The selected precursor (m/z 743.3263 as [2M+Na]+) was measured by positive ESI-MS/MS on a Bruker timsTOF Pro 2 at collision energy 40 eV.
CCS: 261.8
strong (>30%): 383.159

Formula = C19H24N2O5
